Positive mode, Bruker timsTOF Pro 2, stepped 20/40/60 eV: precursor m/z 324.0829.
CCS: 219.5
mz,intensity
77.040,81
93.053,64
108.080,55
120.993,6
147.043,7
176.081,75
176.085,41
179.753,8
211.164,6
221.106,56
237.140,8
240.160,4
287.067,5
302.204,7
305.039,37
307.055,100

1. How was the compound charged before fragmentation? [M+H]+
2. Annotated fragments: 307.055 C14H15N2O2S2+
3. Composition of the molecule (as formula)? C14H17N3O2S2
4. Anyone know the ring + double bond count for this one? 8
5. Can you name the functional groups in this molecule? primary amine, sulfonamide, benzene ring, thiazole
6. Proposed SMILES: NC1(c2nc(-c3ccc(S(N)(=O)=O)cc3)cs2)CCCC1
7. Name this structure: 4-[2-(1-aminocyclopentyl)-1,3-thiazol-4-yl]benzene-1-sulfonamide
